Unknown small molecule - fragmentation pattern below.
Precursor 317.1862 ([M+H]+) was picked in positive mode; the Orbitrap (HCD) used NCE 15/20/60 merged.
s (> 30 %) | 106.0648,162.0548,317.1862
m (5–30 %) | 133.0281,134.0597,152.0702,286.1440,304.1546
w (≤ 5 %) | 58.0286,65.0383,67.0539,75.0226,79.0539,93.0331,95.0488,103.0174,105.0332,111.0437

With [M+H]+ as the ion type, we get M = 317.1862 - 1.0073 = 316.1789.
Formula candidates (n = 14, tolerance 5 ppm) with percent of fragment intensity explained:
C18H24N2O3 +0.7 ppm, 96%
C11H24N8OS -1.4 ppm, 84%
C13H25ClN6O +3.4 ppm, 75%
C12H25N6O2P +4.0 ppm, 59%
Anyone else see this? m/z 133.0281 fits C8H5O2+ from C18H24N2O3 but nothing from C11H24N8OS.
Given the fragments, C18H24N2O3 is the most plausible formula (+0.7 ppm; RDBE 8).
Annotated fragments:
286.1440 C17H20NO3+, loss of methylamine (CH5N)
162.0548 C9H8NO2+, loss of C9H17NO
152.0702 C8H10NO2+, loss of C10H15NO
134.0597 C8H8NO+, loss of C10H17NO2
133.0281 C8H5O2+, loss of C10H20N2O
106.0648 C7H8N+, loss of C11H17NO3
105.0332 C7H5O+, loss of C11H20N2O2; benzoyl
65.0383 C5H5+, loss of C13H20N2O3
Identified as CNC(=O)c1cccc(C(=O)N2CCC(C3CCOCC3)C2)c1 (molecular formula C18H24N2O3).
